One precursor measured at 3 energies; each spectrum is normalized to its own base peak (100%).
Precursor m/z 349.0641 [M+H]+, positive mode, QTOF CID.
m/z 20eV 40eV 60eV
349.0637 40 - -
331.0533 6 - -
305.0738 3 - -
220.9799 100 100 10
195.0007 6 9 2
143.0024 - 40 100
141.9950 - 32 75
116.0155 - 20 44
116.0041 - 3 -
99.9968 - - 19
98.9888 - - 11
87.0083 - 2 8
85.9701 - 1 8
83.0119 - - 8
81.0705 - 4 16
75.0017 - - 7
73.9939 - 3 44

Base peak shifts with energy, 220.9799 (C4H5N4O3S2+) first, then 143.0024 (C3H3N4OS+) at the top of the ramp.
1. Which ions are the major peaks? 220.9799 C4H5N4O3S2+, 143.0024 C3H3N4OS+, 99.9968 C2H2N3S+, 81.0705 C6H9+
2. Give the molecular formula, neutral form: C11H16N4O5S2
3. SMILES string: CS(=O)(=O)Nc1nnc(NC(=O)C(C(=O)O)C2CCCC2)s1
